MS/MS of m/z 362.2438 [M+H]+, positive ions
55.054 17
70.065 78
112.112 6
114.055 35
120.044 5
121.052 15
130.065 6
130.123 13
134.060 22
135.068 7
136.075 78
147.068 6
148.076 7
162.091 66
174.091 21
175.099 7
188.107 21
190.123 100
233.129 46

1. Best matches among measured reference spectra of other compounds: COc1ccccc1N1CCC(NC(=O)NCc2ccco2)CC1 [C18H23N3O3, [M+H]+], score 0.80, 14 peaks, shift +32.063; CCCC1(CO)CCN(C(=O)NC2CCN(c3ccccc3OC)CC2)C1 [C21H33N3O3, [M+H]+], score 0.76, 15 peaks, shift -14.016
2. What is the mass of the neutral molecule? 361.2365
3. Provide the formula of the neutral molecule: C20H31N3O3
4. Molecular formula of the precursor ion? C20H32N3O3+
5. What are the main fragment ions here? 190.123 C12H16NO+, 136.075 C8H10NO+, 70.065 C4H8N+
6. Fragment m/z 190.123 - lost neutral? C8H16N2O2
7. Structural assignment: c1ccc(N2CCC(NC(=O)N3CCCC3CC(C)O)CC2)c(OC)c1
8. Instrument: Orbitrap ID-X
9. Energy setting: NCE 60
